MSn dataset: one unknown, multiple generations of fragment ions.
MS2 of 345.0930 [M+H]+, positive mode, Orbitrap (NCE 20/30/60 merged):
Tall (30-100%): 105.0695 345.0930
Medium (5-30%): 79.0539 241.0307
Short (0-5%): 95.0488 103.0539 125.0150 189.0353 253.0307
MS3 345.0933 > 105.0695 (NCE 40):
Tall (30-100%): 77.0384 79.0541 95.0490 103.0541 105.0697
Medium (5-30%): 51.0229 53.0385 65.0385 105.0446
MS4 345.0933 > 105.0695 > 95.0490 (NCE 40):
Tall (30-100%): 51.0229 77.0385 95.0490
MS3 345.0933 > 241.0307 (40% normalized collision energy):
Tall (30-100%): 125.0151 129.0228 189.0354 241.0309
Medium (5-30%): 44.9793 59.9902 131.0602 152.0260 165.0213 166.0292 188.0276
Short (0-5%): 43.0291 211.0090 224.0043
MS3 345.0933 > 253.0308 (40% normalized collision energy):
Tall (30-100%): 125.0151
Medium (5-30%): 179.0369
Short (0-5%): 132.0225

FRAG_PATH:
C17H18ClN4S+ -(C9H9ClN4S)-> C8H9+
C17H18ClN4S+ -(C8H8)-> C9H10ClN4S+
C17H18ClN4S+ -(C7H8)-> C10H10ClN4S+
FORMULA: C17H17ClN4S
SMILES: Cc1ccccc1CSc1nnc(Cc2ccc(Cl)cc2)n1N
